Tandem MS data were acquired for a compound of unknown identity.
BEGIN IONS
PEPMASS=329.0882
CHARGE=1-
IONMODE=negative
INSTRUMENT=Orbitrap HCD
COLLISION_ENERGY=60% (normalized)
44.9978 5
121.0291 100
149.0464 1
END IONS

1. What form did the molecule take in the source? [M+HCOO]-
2. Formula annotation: C13H16O7
3. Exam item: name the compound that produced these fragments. Helicide
4. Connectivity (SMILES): O=Cc1ccc(OC2OC(CO)C(O)C(O)C2O)cc1
